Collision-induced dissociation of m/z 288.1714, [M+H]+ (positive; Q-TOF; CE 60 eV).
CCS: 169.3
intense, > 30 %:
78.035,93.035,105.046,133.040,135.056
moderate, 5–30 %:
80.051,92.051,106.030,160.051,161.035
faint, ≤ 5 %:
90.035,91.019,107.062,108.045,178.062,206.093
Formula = C16H21N3O2
Smiles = CCN(C(=O)c1ccc2oc(N)nc2c1)C1CCCCC1
Name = 2-amino-N-cyclohexyl-N-ethyl-1,3-benzoxazole-5-carboxamide
